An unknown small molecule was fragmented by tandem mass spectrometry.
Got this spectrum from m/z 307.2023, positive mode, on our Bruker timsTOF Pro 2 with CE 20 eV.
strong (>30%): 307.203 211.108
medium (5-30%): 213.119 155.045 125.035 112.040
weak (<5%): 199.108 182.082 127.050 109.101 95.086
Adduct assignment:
[M+H-H2O]+
Elemental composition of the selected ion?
C17H27N2O3+
Major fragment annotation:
211.108 C10H15N2O3+; 182.082 C9H12NO3+; 155.045 C6H7N2O3+; 127.050 C5H7N2O2+; 125.035 C5H5N2O2+; 112.040 C5H6NO2+
Suggest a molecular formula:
C17H28N2O4
Functional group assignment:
amide; alcohol
Elucidated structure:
N(CC1(O)CCCC1(C)C)C(=O)c1cc(COC(C)(C)C)on1
